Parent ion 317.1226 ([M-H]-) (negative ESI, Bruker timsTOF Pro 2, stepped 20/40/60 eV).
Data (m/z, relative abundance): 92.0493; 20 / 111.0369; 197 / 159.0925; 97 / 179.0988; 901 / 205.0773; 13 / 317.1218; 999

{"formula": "C16H16F2N4O", "smiles": "O=C(Nc1ccncc1F)N1CCN(c2ccccc2F)CC1"}
